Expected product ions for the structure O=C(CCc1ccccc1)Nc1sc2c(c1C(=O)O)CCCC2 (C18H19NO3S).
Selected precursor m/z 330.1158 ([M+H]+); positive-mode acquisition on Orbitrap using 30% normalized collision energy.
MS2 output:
- 105.070 = 6 <C8H9+>
- 149.023 = 2
- 180.048 = 100 <C9H10NOS+>
- 198.058 = 40 <C9H12NO2S+>
- 312.105 = 6 <C18H18NO2S+>
